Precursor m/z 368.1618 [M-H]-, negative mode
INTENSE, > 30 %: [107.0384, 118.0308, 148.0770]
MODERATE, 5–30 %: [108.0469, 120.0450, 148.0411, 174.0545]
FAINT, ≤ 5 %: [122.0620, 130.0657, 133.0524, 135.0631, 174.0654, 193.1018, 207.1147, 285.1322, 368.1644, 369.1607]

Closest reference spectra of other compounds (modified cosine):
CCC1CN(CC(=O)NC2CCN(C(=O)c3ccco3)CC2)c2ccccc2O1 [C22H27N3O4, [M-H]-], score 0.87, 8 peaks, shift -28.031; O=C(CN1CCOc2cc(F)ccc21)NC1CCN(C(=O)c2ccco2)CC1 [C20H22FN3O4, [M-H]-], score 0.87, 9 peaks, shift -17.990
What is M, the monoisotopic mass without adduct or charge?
369.1689
Based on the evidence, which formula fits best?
C20H23N3O4
Assigned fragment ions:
148.0770 C9H10NO-, 148.0411 C8H6NO2-, 120.0450 C7H6NO-, 118.0308 C7H4NO-, 107.0384 C6H5NO-
Functional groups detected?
amide, aniline nitrogen, benzene ring, piperidine, furan
Compound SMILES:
C(=O)(CN1CCOc2ccccc21)NC1CCN(C(=O)c2ccco2)CC1
Instrument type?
Bruker timsTOF Pro 2
Energy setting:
40 eV
Collision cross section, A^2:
193.4
